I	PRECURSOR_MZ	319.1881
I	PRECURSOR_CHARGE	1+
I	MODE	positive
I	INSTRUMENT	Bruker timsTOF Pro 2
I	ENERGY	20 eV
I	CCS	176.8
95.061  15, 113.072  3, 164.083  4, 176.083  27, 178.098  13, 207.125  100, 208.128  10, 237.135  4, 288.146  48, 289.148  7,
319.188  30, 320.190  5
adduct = [M+H]+
neutral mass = 318.1804
precursor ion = C15H23N6O2+
fragments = 288.146 C14H18N5O2+, 207.125 C10H15N4O+, 178.098 C9H12N3O+, 176.083 C9H10N3O+, 95.061 C5H7N2+
neutral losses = CH5N (methylamine) to 288.146
formula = C15H22N6O2
rdbe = 8
groups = lactam; secondary amine; pyrazole
smiles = CCCc1noc(CNC2CC(=O)N(C)C2c2ccnn2C)n1
